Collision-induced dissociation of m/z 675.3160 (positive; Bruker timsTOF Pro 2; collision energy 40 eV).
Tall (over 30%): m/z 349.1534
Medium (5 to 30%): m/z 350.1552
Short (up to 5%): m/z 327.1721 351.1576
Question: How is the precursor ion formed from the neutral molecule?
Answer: [2M+Na]+
Question: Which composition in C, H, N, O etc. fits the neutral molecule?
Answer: C19H22N2O3
Question: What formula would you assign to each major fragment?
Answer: 349.1534 C19H22N2NaO3+
Question: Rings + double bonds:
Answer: 10
